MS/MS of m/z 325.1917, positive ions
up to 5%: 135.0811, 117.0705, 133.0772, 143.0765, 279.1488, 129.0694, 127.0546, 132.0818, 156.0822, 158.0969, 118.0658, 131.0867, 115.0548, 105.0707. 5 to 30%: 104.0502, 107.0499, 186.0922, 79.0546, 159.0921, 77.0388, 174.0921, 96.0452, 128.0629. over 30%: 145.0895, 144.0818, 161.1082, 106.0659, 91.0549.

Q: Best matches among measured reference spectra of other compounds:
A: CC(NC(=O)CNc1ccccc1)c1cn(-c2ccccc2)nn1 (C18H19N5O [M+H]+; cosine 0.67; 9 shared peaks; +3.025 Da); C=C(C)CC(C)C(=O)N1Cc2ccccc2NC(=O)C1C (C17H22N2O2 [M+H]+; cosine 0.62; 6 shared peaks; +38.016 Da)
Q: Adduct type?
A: [M+H]+
Q: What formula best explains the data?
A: C20H24N2O2
Q: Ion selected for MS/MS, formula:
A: C20H25N2O2+
Q: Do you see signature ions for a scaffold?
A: 91.0549 = benzyl/tropylium, 77.0388 = phenyl
Q: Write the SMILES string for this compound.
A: CCOC(C(=O)NC1CCN(c2ccccc2)C1)c1ccccc1
Q: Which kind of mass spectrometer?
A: Bruker timsTOF Pro 2
Q: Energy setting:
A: 40 eV
Q: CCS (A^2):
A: 181.6
